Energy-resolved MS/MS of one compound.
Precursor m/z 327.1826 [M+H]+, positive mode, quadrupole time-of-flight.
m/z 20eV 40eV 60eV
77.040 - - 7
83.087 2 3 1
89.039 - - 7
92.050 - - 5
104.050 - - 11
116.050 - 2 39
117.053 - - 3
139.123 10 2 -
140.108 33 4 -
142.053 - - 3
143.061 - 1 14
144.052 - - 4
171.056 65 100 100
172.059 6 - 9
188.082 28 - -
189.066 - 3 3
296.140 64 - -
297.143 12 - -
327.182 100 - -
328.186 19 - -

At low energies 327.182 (C18H23N4O2+) dominates the spectrum; 171.056 (C10H7N2O+) does so at high energies.
Question: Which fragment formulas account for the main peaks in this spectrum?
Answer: 296.140 C17H18N3O2+, 188.082 C10H10N3O+, 171.056 C10H7N2O+, 143.061 C9H7N2+, 140.108 C8H14NO+, 104.050 C7H6N+
Question: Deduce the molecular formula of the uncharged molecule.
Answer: C18H22N4O2
Question: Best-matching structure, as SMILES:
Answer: CNC(=O)C1CCC(NC(=O)c2cn(-c3ccccc3)cn2)CC1
Question: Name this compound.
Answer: N-[4-(methylcarbamoyl)cyclohexyl]-1-phenyl-1H-imidazole-4-carboxamide
